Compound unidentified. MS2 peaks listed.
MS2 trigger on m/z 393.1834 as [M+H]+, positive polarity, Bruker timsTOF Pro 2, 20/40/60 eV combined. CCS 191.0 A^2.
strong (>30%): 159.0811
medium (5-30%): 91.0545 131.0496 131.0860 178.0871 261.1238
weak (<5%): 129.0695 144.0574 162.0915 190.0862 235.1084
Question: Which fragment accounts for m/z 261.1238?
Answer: C14H17N2O3+
Question: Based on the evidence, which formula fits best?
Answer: C23H24N2O4
Question: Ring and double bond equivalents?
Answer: 13
Question: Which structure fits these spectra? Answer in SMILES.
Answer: Cc1c(C(C)NC(=O)COc2ccc(N3CCCC3=O)cc2)oc2ccccc12
